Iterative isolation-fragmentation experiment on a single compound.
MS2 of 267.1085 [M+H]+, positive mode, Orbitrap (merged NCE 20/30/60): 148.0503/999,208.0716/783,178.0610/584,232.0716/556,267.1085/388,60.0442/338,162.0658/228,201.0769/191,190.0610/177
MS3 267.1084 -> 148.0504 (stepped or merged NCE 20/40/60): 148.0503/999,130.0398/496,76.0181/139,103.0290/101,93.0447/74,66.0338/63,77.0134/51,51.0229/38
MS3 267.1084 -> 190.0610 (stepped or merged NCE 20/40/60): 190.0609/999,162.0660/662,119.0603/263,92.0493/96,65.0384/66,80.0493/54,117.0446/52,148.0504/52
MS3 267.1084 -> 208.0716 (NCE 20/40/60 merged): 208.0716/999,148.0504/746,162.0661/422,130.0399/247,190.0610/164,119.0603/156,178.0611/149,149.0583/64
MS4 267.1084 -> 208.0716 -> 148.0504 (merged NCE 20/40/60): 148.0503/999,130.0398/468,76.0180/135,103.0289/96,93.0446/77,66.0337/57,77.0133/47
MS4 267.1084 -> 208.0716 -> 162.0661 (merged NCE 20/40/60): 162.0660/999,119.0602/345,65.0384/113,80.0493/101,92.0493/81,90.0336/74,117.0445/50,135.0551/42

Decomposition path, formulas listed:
C11H15N4O4+ -(C4H9NO3)-> C7H6N3O+
C11H15N4O4+ -(C2H7NO2)-> C9H8N3O2+
C11H15N4O4+ -(C2H5NO)-> C9H10N3O3+ -(C2H4O2)-> C7H6N3O+
C11H15N4O4+ -(C2H5NO)-> C9H10N3O3+ -(CH2O2)-> C8H8N3O+
1. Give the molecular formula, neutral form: C11H14N4O4
2. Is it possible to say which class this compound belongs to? Organoheterocyclic compounds > Pyrrolopyrimidines
3. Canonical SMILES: C(O)C1NC(c2c[nH]c3c(=O)nc[nH]c23)C(O)C1O
4. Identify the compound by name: Forodesine
